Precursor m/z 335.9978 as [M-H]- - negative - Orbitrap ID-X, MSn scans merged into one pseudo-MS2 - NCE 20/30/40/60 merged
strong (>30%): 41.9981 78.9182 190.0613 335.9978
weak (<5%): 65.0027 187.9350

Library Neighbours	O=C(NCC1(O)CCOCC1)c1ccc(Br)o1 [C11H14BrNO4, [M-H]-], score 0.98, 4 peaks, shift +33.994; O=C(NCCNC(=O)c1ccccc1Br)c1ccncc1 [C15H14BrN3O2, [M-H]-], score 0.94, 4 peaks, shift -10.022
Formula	C13H12BrN3O3
Fragments	190.0613 C9H8N3O2-; 78.9182 Br-; 65.0027 C4HO-; 41.9981 CNO-
Smiles	O=C(NCCNC(=O)c1ccc(Br)o1)c1cccnc1
